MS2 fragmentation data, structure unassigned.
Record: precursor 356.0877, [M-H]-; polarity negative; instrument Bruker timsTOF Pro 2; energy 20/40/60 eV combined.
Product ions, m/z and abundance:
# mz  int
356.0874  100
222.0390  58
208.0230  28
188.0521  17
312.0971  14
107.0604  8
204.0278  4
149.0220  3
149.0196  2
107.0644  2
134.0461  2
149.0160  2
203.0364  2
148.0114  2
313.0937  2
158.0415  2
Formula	C18H16FN3O2S
Smiles	Cc1cccnc1NC(=O)Cn1c(-c2ccc(F)cc2)c(C)sc1=O
